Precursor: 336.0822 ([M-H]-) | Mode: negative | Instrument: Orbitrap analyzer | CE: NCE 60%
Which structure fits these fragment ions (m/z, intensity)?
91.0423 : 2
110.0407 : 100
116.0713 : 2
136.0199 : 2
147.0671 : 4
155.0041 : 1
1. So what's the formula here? C15H16FN3O3S
2. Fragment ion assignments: 110.0407 C6H5FN-
3. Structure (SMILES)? CN(C)S(=O)(=O)c1cccc(NC(=O)Cc2ccc(F)cn2)c1
